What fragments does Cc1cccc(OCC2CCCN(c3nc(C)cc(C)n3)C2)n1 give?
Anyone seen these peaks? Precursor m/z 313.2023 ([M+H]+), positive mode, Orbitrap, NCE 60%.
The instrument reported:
<peak_list>
  <Peak mz="79.054" intensity="2"/>
  <Peak mz="81.070" intensity="3"/>
  <Peak mz="124.087" intensity="3"/>
  <Peak mz="125.071" intensity="2"/>
  <Peak mz="136.087" intensity="10"/>
  <Peak mz="150.102" intensity="100"/>
  <Peak mz="162.102" intensity="3"/>
  <Peak mz="176.118" intensity="6"/>
  <Peak mz="204.150" intensity="8"/>
</peak_list>
